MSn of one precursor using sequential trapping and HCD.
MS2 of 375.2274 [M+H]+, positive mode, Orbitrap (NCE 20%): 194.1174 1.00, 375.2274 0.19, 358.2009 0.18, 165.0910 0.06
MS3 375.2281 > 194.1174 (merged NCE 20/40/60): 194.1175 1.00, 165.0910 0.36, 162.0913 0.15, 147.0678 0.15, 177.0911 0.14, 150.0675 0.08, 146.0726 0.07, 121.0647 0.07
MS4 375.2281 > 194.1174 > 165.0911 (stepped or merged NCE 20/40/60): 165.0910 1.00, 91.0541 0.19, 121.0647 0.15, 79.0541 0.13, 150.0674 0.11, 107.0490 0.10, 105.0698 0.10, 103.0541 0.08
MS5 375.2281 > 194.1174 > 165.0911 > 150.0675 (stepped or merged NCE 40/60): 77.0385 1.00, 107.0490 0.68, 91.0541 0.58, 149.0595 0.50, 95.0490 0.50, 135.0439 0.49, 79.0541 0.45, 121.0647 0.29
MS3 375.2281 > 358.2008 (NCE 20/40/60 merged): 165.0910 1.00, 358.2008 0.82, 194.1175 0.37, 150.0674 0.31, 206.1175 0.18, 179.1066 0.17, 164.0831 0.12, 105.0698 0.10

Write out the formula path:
C21H31N2O4+ -(C10H15NO2)-> C11H16NO2+ -(CH3N)-> C10H13O2+ -(CH3)-> C9H10O2+
C21H31N2O4+ -(H3N)-> C21H28NO4+
Q: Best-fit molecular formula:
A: C21H30N2O4
Q: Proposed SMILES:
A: O(C)c1cc(Cc2cc(OC)c(OC)cc2CCN)c(CCN)cc1OC
